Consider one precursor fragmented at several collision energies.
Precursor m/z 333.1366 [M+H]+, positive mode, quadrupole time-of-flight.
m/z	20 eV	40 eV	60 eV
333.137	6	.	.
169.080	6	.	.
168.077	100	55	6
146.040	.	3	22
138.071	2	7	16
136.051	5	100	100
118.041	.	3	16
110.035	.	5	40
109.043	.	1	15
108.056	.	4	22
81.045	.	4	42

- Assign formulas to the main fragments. 146.040 C9H5FN+, 138.071 C8H9FN+, 136.051 C6H6N3O+, 110.035 C4H4N3O+, 108.056 C5H6N3+
- Formula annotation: C16H17FN4O3
- Compound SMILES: COCCn1ccc(NC(=O)C(=O)N2CCc3cccc(F)c32)n1
